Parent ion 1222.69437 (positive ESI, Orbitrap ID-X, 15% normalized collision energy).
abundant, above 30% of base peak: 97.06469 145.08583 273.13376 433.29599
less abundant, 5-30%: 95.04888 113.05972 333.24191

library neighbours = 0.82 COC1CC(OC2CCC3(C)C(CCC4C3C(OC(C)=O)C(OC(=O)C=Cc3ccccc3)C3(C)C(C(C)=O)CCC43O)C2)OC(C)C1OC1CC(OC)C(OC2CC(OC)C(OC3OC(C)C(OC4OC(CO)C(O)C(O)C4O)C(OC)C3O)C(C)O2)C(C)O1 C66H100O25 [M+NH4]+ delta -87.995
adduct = [M+NH4]+
neutral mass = 1204.6605
formula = C60H100O24
fragments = 433.29599 C26H41O5+, 333.24191 C21H33O3+, 97.06469 C6H9O+
rdbe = 11
class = Steroids and steroid derivatives / Steroidal glycosides
smiles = O(C1CCC2(C)C(CCC3C2C(O)C(O)C2(C)C(C(C)OC(=O)C(C)=CC)CCC32O)C1)C1CC(OC)C(OC2CC(OC)C(OC3CC(OC)C(OC4OC(C)C(OC5OC(CO)C(O)C(O)C5O)C(OC)C4O)C(C)O3)C(C)O2)C(C)O1
